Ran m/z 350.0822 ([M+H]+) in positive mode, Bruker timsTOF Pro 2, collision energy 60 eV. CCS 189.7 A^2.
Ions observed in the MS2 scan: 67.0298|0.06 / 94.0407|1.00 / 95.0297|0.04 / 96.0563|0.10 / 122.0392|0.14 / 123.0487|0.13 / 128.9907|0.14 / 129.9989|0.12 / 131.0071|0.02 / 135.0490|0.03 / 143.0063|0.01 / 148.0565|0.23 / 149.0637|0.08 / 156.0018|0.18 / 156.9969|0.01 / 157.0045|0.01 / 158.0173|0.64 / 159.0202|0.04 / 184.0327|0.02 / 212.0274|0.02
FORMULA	C15H13ClFN5O2
RDBE	11
SMILES	Nc1nccnc1C(=O)NC1CCN(c2ccc(Cl)c(F)c2)C1=O
